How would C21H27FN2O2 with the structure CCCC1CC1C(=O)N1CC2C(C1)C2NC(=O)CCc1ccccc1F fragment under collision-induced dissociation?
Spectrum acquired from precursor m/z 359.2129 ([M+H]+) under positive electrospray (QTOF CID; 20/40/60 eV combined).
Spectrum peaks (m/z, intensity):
peak_mz=359.214; rel_int=1.00; ion=C21H28FN2O2+
peak_mz=82.065; rel_int=0.92; ion=C5H8N+
peak_mz=209.165; rel_int=0.78; ion=C12H21N2O+
peak_mz=123.061; rel_int=0.59; ion=C8H8F+
peak_mz=103.055; rel_int=0.30; ion=C8H7+
peak_mz=111.081; rel_int=0.27; ion=C7H11O+
peak_mz=192.139; rel_int=0.27
peak_mz=70.065; rel_int=0.21; ion=C4H8N+
Collision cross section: 197.8
